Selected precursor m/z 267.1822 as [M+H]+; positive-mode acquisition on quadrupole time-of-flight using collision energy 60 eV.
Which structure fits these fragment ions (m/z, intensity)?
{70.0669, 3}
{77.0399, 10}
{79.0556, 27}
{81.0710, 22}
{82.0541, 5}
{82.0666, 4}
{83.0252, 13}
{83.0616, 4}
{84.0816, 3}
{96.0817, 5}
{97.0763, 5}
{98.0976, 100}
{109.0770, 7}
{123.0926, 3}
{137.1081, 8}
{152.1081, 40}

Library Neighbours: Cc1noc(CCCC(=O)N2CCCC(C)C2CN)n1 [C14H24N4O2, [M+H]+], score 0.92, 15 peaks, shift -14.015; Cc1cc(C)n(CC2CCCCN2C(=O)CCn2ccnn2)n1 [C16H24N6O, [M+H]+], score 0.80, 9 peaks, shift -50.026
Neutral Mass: 266.1743
Formula: C13H22N4O2
Smiles: Cc1noc(CCCC(=O)N2CCCCC2CN)n1
